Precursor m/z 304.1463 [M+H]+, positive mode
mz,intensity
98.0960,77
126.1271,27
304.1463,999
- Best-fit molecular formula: C18H22ClNO
- Double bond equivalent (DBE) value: 8
- SMILES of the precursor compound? C1CCCN(CCCOc2ccc(Cl)c3ccccc23)C1
- Name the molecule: 4-chloro-1-naphthyl 3-(1-piperidinyl)propyl ether
- Instrument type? Orbitrap ID-X
- Which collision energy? 20% (normalized)
